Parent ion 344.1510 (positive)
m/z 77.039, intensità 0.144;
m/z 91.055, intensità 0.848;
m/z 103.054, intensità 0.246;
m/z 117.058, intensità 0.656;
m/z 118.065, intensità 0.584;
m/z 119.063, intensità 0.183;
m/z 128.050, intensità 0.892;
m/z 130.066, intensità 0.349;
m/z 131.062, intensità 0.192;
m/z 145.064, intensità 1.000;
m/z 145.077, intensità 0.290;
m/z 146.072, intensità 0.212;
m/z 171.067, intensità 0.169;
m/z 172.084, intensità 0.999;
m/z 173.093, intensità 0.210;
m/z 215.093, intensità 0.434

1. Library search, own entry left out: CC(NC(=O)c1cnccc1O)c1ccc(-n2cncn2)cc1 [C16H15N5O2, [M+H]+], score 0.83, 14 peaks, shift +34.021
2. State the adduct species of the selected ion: [M+H]+
3. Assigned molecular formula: C20H17N5O
4. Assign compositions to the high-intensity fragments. 128.050 C9H6N+; 117.058 C8H7N+; 91.055 C7H7+
5. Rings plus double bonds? 15
6. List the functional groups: amide, benzene ring, pyridine
7. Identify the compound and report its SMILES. c12ccccc1ccc(C(=O)NC(C)c1ccc(-n3cncn3)cc1)n2
8. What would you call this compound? N-{1-[4-(1H-1,2,4-triazol-1-yl)phenyl]ethyl}quinoline-2-carboxamide
9. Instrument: Bruker timsTOF Pro 2
10. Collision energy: 60 eV
11. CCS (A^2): 199.8
